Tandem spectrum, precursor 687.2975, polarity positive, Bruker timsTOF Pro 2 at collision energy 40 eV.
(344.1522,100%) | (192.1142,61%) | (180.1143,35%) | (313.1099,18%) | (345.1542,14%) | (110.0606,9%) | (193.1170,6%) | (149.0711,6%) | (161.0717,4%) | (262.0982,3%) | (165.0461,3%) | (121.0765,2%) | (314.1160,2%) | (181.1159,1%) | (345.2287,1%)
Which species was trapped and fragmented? [2M+H]+
Monoisotopic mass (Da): 343.1445
What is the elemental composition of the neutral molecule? C17H18FN5O2
Which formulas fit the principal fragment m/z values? 344.1522 C17H19FN5O2+; 313.1099 C16H14FN4O2+; 262.0982 C13H13FN3O2+; 149.0711 C8H9N2O+; 110.0606 C6H8NO+
Any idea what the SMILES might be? CN1C(=O)CC(CNc2nc3cc(F)ccc3o2)C1c1cnn(C)c1
